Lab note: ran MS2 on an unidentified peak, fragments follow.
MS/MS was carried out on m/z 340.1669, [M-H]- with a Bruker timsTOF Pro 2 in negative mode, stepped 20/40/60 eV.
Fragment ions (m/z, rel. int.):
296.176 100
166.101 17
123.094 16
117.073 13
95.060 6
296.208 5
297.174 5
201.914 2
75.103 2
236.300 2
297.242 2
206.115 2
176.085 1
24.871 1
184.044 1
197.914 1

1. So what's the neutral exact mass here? 341.1739
2. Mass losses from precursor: CO2 (carbon dioxide) to 296.176
3. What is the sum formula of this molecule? C19H23N3O3
4. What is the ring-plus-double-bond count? 10
5. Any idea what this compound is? 1-(1-ethyl-3,5-dimethyl-1H-pyrazole-4-carbonyl)-3-phenylpyrrolidine-3-carboxylic acid
6. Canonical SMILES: CCn1nc(C)c(C(=O)N2CCC(C(=O)O)(c3ccccc3)C2)c1C
